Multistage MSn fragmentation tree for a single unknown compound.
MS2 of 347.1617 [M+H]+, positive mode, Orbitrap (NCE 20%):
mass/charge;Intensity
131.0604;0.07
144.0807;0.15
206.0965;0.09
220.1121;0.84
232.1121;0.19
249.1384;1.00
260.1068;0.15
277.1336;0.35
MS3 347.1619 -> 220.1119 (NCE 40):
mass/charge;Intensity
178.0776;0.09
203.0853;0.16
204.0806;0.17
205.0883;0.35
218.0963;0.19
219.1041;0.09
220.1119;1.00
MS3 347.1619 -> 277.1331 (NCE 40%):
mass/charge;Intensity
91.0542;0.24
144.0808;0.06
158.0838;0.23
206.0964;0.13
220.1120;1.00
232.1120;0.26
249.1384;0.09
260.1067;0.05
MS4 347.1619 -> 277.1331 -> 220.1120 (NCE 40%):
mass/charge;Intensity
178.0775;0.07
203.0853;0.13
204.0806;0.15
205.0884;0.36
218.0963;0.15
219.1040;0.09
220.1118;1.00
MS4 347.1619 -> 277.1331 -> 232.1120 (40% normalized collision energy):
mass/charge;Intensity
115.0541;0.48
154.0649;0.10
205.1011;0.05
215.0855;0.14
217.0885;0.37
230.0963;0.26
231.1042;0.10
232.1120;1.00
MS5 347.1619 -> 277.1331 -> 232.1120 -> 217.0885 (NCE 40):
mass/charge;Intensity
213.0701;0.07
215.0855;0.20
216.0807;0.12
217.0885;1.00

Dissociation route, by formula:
C19H19N6O+ -(CH2N4)-> C18H17N2O+ -(C2H3NO)-> C16H14N+
C19H19N6O+ -(CH2N4)-> C18H17N2O+ -(CH3NO)-> C17H14N+ -(CH3)-> C16H11N+
Formula	C19H18N6O
Smiles	c1ccc2[nH]cc(CCNC(=O)C(c3ccccc3)n3cnnn3)c2c1
Name	EiM08-18158
